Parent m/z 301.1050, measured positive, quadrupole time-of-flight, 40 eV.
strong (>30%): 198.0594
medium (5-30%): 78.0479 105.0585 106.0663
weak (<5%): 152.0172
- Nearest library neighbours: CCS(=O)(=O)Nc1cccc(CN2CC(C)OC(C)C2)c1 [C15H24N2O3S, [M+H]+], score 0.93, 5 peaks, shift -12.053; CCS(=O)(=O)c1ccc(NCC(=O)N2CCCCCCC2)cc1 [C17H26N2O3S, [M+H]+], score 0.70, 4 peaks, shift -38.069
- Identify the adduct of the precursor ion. [M+H]+
- Uncharged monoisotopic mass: 300.0966
- Which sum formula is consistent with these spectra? C13H20N2O2S2
- Proposed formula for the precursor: C13H21N2O2S2+
- Write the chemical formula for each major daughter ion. 198.0594 C9H12NO2S+; 105.0585 C7H7N+; 78.0479 C6H6+
- RDBE: 5
- Give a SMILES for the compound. c1ccc(NS(=O)(=O)CC)cc1CN1CCSCC1
